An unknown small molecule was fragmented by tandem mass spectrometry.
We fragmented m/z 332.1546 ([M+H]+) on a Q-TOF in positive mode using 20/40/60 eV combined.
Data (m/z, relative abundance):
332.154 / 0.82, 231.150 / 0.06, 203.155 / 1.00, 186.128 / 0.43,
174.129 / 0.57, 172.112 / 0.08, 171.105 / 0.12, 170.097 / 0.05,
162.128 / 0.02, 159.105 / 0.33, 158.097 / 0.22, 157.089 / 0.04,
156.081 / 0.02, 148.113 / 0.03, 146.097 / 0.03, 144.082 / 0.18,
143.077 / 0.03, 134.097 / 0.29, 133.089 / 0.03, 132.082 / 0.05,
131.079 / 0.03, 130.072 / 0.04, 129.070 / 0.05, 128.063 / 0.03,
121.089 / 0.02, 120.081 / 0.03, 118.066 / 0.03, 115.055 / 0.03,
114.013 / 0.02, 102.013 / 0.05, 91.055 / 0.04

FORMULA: C16H21N5OS
SMILES: CN(C)c1cccc(C2CCCN2CC(=O)Nc2nncs2)c1
